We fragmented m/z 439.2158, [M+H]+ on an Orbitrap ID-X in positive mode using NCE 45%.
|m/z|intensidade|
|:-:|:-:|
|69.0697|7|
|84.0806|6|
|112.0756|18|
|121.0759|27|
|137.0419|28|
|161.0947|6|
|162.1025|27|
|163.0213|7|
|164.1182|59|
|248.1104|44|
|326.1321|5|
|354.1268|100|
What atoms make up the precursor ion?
C24H31N4O2S+
Annotate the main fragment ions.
354.1268 C19H20N3O2S+, 248.1104 C14H18NOS+, 164.1182 C9H14N3+, 137.0419 C8H9S+, 121.0759 C7H9N2+
Molecular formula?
C24H30N4O2S
What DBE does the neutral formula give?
12
Annotated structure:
C1CN(c2ccccn2)CCN1C(=O)C1CCc2sc(C(=O)N3CCCCC3)cc2C1
Compound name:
1-[2-(PIPERIDINE-1-CARBONYL)-4,5,6,7-TETRAHYDRO-1-BENZOTHIOPHENE-5-CARBONYL]-4-(PYRIDIN-2-YL)PIPERAZINE
